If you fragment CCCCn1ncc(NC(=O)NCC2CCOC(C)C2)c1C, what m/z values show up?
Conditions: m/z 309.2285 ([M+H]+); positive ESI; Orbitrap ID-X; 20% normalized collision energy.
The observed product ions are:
(95.085, 9.8) (112.112, 2.1) (113.096, 6.5) (130.123, 33.3) (154.134, 100.0) (156.102, 3.0) (180.113, 77.1) (197.140, 5.7) (209.140, 13.3) (291.218, 2.2) (309.228, 67.4)
